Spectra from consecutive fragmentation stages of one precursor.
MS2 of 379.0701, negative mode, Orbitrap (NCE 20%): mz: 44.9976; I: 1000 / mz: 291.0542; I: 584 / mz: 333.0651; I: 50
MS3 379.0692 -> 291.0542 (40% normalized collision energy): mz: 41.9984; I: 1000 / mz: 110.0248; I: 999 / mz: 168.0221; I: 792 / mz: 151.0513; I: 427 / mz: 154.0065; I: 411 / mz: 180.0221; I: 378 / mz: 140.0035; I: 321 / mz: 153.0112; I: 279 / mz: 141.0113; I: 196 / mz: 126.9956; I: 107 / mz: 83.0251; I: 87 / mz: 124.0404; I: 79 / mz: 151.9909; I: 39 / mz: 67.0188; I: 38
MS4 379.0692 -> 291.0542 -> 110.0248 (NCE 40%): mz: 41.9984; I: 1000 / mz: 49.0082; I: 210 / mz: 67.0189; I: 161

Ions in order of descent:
C17H16ClN2O6- -(C3H4O3)-> C14H12ClN2O3- -(C9H8ClNO)-> C5H4NO2-
- Precursor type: [M+HCOO]-
- Which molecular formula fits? C16H15ClN2O4
- Write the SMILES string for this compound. O=C(NCCN1Cc2cc(Cl)ccc2OCC1=O)c1ccoc1
